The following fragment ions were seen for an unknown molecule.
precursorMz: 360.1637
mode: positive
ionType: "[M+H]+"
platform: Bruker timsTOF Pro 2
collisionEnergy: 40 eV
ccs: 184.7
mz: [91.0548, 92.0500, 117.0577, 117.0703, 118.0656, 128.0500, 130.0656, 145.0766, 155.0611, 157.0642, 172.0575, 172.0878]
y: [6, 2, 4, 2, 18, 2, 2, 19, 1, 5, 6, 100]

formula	C18H19F2N5O
smiles	CC(NCc1cccnc1OCC(F)F)c1ccc(-n2cncn2)cc1
